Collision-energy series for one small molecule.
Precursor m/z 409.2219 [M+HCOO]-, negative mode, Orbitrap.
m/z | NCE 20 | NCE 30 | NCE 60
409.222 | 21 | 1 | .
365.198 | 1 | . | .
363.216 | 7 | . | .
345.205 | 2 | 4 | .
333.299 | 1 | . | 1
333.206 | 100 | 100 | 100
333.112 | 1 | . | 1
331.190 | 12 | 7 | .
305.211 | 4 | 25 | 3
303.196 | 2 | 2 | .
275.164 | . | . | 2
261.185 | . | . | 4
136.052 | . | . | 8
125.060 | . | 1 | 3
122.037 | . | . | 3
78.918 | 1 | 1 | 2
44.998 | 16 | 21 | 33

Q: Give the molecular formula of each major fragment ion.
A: 333.206 C20H29O4-; 331.190 C20H27O4-; 305.211 C19H29O3-
Q: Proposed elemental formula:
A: C21H32O5
Q: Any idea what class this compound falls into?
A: Lipids and lipid-like molecules > Steroids and steroid derivatives > Hydroxysteroids
Q: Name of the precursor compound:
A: Tetrahydrocortisone
Q: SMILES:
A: CC12CCC(O)CC1CCC1C2C(=O)CC2(C)C1CCC2(O)C(=O)CO
